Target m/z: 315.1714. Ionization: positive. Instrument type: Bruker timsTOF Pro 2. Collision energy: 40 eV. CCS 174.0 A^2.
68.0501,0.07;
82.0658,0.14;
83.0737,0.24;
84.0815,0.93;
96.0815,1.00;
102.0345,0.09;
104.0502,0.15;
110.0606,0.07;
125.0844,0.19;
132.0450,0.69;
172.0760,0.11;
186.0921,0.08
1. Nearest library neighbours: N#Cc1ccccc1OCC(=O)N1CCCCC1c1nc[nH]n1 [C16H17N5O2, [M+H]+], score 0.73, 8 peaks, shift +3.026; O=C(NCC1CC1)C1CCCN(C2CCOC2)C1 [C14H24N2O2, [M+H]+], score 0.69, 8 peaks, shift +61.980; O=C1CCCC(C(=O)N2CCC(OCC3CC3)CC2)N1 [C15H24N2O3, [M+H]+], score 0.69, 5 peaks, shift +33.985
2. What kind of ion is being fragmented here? [M+H]+
3. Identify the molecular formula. C18H22N2O3
4. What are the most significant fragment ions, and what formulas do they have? 172.0760 C11H10NO+; 132.0450 C8H6NO+; 125.0844 C7H11NO+; 104.0502 C7H6N+; 96.0815 C6H10N+; 84.0815 C5H10N+; 83.0737 C5H9N+; 82.0658 C5H8N+
5. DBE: 9
6. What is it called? 2-{2-[3-(cyclopropylmethoxy)piperidin-1-yl]-2-oxoethoxy}benzonitrile
7. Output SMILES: C1CCN(C(=O)COc2ccccc2C#N)CC1OCC1CC1
